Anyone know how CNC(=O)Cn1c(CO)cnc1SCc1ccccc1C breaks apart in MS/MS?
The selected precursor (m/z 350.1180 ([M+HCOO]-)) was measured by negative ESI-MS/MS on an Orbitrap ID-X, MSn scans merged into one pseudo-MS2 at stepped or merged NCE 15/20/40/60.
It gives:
44.998 24
57.976 62
65.014 7 C3HN2-
96.999 13
98.007 16
111.002 19 C4H3N2S-
112.010 8 C4H4N2S-
121.028 6
129.013 6 C4H5N2OS-
136.052 28 C6H6N3O-
137.043 92 C8H9S-
138.997 22 C5H3N2OS-
152.005 6 C6H4N2OS-
166.062 16 C7H8N3O2-
166.992 6 C6H3N2O2S-
170.039 45 C6H8N3OS-
182.039 100 C7H8N3OS-
198.034 22 C7H8N3O2S-
200.049 69 C7H10N3O2S-
304.111 83 C15H18N3O2S-
